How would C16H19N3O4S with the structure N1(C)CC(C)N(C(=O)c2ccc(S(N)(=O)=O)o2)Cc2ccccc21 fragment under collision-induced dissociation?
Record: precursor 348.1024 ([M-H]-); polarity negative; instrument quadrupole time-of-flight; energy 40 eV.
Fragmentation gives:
mz, I(rel), assignment
77.966, 100, NO2S-
79.981, 9, H2NO2S-
150.055, 14, C8H8NO2-
229.098, 4, C13H13N2O2-
269.130, 32, C16H17N2O2-
270.128, 6, 
348.103, 63, C16H18N3O4S-
